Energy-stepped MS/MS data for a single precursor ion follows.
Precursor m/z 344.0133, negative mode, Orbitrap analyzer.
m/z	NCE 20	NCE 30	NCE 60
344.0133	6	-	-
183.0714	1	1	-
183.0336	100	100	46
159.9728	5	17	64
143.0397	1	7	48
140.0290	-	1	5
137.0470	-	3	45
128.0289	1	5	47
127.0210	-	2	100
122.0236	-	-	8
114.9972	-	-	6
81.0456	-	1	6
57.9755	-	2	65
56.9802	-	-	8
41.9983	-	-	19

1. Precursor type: [M-H]-
2. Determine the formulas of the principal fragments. 159.9728 C6H4Cl2N-; 143.0397 C4H7N4S-; 128.0289 C4H6N3S-; 127.0210 C4H5N3S-; 57.9755 CNS-; 41.9983 CNO-
3. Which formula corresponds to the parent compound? C12H13Cl2N5OS
4. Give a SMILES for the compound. N(C(=O)CSc1nnc(CC)n1N)c1cc(Cl)cc(Cl)c1
